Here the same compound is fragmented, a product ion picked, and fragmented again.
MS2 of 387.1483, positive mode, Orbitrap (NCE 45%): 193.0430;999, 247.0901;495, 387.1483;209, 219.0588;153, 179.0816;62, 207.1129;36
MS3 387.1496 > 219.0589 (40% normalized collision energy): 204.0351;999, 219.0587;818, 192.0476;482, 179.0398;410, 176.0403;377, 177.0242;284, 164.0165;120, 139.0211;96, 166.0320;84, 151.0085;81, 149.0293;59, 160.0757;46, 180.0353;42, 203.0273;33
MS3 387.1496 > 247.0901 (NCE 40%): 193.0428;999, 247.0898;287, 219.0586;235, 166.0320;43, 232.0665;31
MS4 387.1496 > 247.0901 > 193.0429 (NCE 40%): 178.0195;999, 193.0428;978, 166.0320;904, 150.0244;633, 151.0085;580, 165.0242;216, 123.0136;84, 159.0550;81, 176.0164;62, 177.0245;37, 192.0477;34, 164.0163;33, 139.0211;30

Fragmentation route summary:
C19H23N4O3S+ -(C8H12N2O2)-> C11H11N2OS+
C19H23N4O3S+ -(C6H8N2O2)-> C13H15N2OS+ -(C4H6)-> C9H9N2OS+
Which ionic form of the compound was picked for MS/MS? [M+H]+
Which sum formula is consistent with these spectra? C19H22N4O3S
Identify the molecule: 3-cyclopropyl-1-[1-(5-methoxy-1,3-benzothiazol-2-yl)piperidin-4-yl]imidazolidine-2,4-dione
Report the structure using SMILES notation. N1(c2nc3cc(OC)ccc3s2)CCC(N2CC(=O)N(C3CC3)C2=O)CC1
